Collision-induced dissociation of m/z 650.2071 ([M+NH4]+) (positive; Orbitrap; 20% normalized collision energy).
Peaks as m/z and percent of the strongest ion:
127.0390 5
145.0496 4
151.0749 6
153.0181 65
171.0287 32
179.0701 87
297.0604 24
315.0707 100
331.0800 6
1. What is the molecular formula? C30H32O15
2. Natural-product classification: Terpenoids / Monoterpenoids
3. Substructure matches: ester; phenol; alcohol; glycoside; benzene ring
4. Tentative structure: CC12CC3(O)OC(O1)C1(COC(=O)c4ccccc4)C3CC21OC1OC(COC(=O)c2cc(O)c(O)c(O)c2)C(O)C(O)C1O
5. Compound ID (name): galloylpaeoniflorin
6. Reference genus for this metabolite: Paeonia
